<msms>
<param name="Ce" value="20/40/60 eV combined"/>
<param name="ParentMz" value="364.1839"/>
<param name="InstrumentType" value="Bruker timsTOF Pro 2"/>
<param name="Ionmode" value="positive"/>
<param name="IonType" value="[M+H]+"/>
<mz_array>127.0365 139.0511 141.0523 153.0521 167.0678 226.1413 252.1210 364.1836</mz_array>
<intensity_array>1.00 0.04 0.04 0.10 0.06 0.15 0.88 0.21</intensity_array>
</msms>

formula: C19H23F2N3O2
smiles: Cc1cc(CNC(=O)N2CCC(CCc3ccc(F)cc3F)CC2)no1
